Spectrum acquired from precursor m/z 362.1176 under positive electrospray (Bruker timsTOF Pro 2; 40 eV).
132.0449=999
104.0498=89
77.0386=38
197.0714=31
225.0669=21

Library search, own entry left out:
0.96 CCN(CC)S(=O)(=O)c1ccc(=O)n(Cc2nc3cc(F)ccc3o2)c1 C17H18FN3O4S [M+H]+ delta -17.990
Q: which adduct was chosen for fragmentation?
[M+H]+
Monoisotopic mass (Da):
361.1096
Which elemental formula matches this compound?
C17H19N3O4S
Key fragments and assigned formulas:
132.0449 C8H6NO+, 104.0498 C7H6N+, 77.0386 C6H5+
Translate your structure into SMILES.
CCN(CC)S(=O)(=O)c1ccc(=O)n(Cc2nc3ccccc3o2)c1
